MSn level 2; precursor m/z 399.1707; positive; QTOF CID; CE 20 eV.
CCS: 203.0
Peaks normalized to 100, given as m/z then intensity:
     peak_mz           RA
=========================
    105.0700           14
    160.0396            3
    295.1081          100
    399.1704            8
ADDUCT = [M+H]+
FORMULA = C25H22N2O3
SMILES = CC(c1ccccc1)N(C)C(=O)c1ccc(CN2C(=O)c3ccccc3C2=O)cc1
